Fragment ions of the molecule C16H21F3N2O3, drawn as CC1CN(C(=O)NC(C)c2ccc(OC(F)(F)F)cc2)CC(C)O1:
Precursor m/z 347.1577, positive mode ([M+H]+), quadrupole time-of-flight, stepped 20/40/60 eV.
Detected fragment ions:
m/z 68.995 / 2% (CF3+) | 77.039 / 20% (C6H5+) | 98.097 / 46% (C6H12N+) | 103.055 / 57% (C8H7+) | 116.108 / 100% (C6H14NO+) | 123.061 / 7% | 142.087 / 5% (C7H12NO2+) | 149.040 / 2% (C9H6FO+) | 159.113 / 16% (C7H15N2O2+) | 189.053 / 76% (C9H8F3O+) | 347.158 / 23% (C16H22F3N2O3+)
CCS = 182.9
